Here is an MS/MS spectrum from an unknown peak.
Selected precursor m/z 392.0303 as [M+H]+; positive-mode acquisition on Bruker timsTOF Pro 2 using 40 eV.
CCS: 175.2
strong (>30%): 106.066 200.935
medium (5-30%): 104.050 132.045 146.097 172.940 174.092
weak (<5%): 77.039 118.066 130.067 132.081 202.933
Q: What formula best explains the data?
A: C18H15BrFNO3
Q: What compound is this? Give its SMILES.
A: O=C(OCC1CC(=O)N(c2ccccc2)C1)c1cccc(F)c1Br
Q: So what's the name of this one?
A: (5-oxo-1-phenylpyrrolidin-3-yl)methyl 2-bromo-3-fluorobenzoate
